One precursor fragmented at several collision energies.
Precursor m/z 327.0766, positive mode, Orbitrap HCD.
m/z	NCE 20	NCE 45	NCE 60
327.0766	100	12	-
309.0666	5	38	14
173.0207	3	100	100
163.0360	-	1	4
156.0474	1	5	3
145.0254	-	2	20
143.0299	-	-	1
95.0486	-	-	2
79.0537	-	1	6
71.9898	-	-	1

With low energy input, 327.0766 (C15H14F3N2OS+) is the prominent product ion; with high energy input, 173.0207 (C8H4F3O+) is.
Question: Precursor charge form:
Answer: [M+H]+
Question: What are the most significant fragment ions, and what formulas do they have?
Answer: 309.0666 C15H12F3N2S+; 173.0207 C8H4F3O+; 145.0254 C7H4F3+
Question: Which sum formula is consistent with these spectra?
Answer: C15H13F3N2OS
Question: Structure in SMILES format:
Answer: s1c(NC(=O)c2cccc(C(F)(F)F)c2)nc2c1CCCC2
